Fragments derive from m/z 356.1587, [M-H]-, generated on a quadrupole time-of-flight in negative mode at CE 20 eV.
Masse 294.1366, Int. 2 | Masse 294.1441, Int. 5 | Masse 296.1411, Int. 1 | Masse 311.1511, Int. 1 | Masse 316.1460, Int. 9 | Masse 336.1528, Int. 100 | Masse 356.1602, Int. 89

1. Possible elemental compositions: C17H22F3N3O2 (-1.2 ppm), C14H24ClN7O2 (-5.7 ppm), C15H27F3NO3P (-5.8 ppm), C19H23N3O4 (-8.1 ppm), C12H23N9O2S (-10.0 ppm); 51 CHNOPSFCl formulas within 10 ppm
2. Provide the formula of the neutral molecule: C17H22F3N3O2
3. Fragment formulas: 336.1528 C17H20F2N3O2-; 316.1460 C17H19FN3O2-
4. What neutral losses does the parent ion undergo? FH (hydrogen fluoride) to 336.1528
5. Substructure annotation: amide, tertiary amine, benzene ring, pyrrolidine, trifluoromethyl
6. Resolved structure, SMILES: CC(=O)Nc1ccc(C)c(C(=O)NCC2CCN(CC(F)(F)F)C2)c1
7. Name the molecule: 5-acetamido-2-methyl-N-{[1-(2,2,2-trifluoroethyl)pyrrolidin-3-yl]methyl}benzamide
